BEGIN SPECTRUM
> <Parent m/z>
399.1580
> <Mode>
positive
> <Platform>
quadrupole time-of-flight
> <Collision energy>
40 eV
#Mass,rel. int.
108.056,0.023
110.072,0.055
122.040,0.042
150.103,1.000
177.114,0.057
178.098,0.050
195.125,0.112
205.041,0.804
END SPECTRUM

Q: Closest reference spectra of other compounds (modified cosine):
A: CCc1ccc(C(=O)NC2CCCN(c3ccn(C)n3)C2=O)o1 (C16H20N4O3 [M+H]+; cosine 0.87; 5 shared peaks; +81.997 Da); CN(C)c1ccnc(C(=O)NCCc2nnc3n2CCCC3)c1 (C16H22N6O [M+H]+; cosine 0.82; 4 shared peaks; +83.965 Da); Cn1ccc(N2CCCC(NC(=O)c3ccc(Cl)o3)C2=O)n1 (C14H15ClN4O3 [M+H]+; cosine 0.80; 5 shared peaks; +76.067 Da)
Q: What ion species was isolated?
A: [M+H]+
Q: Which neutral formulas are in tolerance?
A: C19H19FN6O3 (+1.1 ppm), C15H24F2N2O8 (+1.6 ppm), C14H23ClN10S (-2.3 ppm), C11H24ClFN10OS (-5.2 ppm); 141 CHNOPSFCl formulas within 10 ppm
Q: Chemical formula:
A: C19H19FN6O3
Q: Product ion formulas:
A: 205.041 C10H6FN2O2+, 195.125 C9H15N4O+, 177.114 C9H13N4+, 150.103 C8H12N3+, 110.072 C5H8N3+
Q: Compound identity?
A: 1-(2-fluorophenyl)-4-hydroxy-N-[1-(1-methyl-1H-pyrazol-4-yl)-2-oxopiperidin-3-yl]-1H-pyrazole-3-carboxamide
Q: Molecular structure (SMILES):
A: Cn1cc(N2CCCC(NC(=O)c3nn(-c4ccccc4F)cc3O)C2=O)cn1
